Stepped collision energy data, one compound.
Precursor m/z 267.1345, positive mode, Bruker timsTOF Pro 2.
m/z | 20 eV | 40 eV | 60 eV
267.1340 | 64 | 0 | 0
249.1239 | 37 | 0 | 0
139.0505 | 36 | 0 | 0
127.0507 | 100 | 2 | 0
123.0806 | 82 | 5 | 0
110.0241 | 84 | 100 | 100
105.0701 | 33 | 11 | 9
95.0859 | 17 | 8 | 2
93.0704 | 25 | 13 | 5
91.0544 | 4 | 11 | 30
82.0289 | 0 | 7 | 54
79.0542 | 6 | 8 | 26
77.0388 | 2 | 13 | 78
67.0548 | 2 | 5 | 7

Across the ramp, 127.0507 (C5H7N2O2+) is the base peak at the low end and 110.0241 (C5H4NO2+) at the high end.
How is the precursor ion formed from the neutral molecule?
[M+H]+
Main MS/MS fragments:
249.1239 C13H17N2O3+; 139.0505 C6H7N2O2+; 127.0507 C5H7N2O2+; 123.0806 C8H11O+; 110.0241 C5H4NO2+; 105.0701 C8H9+; 95.0859 C7H11+; 93.0704 C7H9+
Identify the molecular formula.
C13H18N2O4
Best-matching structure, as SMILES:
Cc1nc(C(=O)NC2CC(O)C23CCOCC3)co1
What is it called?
N-[(1R,3R)-3-hydroxy-7-oxaspiro[3.5]nonan-1-yl]-2-methyl-1,3-oxazole-4-carboxamide
